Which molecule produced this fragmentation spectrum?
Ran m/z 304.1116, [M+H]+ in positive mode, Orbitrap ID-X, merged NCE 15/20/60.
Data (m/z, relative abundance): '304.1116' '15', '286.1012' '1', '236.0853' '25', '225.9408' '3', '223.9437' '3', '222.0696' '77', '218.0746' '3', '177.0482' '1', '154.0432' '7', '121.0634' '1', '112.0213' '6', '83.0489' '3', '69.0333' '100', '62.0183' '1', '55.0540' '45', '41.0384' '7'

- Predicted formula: C15H17N3O2S
- State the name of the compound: N-[5-(5-CYCLOPROPYL-1,3,4-OXADIAZOL-2-YL)-2-METHYLTHIOPHEN-3-YL]CYCLOBUTANECARBOXAMIDE
- Structure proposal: Cc1sc(-c2nnc(C3CC3)o2)cc1NC(=O)C1CCC1
